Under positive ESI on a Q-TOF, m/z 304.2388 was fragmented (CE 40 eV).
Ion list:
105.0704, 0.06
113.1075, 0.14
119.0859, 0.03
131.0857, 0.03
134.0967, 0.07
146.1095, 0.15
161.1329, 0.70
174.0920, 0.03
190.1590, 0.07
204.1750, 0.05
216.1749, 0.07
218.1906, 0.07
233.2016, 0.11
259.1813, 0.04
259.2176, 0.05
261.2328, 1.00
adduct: [M+H]+
neutral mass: 303.2311
precursor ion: C18H30N3O+
fragments: 261.2328 C17H29N2+; 161.1329 C12H17+; 146.1095 C11H14+
formula: C18H29N3O
rdbe: 6
groups: tertiary amine; urea; benzene ring
smiles: CC(C)(C)c1ccc(CCN2CCCN(C(N)=O)CC2)cc1
name: 4-[2-(4-tert-butylphenyl)ethyl]-1,4-diazepane-1-carboxamide
